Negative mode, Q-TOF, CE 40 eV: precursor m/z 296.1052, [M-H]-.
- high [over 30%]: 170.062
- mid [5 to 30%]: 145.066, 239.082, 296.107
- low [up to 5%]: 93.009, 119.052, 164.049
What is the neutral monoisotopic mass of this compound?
297.1113
Candidate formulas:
C14H20NO4P (-1.7 ppm), C16H15N3O3 (+3.8 ppm), C10H17F2N3O5 (-3.9 ppm); 32 CHNOPSFCl formulas within 10 ppm
Determine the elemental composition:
C16H15N3O3
Which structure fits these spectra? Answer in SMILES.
CNC(=O)c1cnc(C=Cc2ccc3c(c2)CCO3)[nH]c1=O
